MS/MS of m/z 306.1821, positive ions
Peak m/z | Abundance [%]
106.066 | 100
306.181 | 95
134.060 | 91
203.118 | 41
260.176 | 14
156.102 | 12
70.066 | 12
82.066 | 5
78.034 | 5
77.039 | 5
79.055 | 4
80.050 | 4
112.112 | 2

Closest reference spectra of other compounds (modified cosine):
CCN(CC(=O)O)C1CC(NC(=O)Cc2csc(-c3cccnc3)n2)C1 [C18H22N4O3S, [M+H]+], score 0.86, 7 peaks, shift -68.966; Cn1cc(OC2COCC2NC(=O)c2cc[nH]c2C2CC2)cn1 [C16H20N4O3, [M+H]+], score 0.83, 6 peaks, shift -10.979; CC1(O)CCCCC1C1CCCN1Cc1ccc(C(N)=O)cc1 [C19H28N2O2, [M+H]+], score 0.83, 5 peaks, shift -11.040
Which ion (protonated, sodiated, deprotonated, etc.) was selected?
[M+H]+
Candidate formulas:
C16H23N3O3 (+2.9 ppm), C16H23F4N (-6.0 ppm), C10H24N7O2P (+6.3 ppm); 16 CHNOPSFCl formulas within 10 ppm
Chemical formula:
C16H23N3O3
Peak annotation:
260.176 C15H22N3O+; 203.118 C12H15N2O+; 156.102 C8H14NO2+; 134.060 C8H8NO+; 106.066 C7H8N+; 82.066 C5H8N+; 78.034 C5H4N+; 70.066 C4H8N+
Substructure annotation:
carboxylic acid, amide, tertiary amine, pyridine
Give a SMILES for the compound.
C(C)N(CC(=O)O)C1CC(NC(=O)CCc2ccncc2)C1
Exam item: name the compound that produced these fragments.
2-[ethyl({3-[3-(pyridin-4-yl)propanamido]cyclobutyl})amino]acetic acid
MS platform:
Bruker timsTOF Pro 2
Energy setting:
20/40/60 eV combined
Collision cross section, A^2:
166.1
